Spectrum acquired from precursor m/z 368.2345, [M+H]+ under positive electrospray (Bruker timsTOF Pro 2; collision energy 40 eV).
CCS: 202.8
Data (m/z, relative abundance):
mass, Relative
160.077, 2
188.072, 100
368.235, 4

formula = C22H29N3O2
fragments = 188.072 C11H10NO2+
groups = amide; lactam; tertiary amine; benzene ring; piperidine
smiles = C1CCN(C2CC2)C2CCN(C(=O)c3ccc(N4CCCC4=O)cc3)CC12
